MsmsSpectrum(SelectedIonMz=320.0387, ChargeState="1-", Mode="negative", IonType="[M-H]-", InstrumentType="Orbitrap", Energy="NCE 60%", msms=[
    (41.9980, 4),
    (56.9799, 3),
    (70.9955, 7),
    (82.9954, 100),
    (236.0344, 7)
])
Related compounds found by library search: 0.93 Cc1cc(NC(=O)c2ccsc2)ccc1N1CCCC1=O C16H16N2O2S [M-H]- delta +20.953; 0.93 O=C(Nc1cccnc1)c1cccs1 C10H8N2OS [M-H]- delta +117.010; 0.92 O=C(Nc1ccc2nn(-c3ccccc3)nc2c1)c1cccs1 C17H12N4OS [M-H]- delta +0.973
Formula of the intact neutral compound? C18H11NO3S
Which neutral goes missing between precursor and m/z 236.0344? C4H4S
Proposed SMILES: O=C(Nc1ccc2c(=O)c3ccccc3oc2c1)c1cccs1
